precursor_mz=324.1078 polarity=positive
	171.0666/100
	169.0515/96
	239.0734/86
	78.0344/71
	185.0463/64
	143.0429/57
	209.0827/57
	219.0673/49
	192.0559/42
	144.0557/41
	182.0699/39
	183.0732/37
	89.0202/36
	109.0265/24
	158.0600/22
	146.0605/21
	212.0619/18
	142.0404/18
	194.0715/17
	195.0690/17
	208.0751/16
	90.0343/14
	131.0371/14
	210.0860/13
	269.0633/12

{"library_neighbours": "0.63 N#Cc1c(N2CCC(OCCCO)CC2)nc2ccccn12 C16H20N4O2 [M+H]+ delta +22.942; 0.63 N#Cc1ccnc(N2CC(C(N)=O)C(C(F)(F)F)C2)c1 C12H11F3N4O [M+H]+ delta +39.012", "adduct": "[M+H]+", "formula": "C14H12F3N5O", "smiles": "N#Cc1c(N2CC(C(N)=O)C(C(F)(F)F)C2)nc2ccccn12", "instrument": "Bruker timsTOF Pro 2", "collision_energy": "60 eV"}
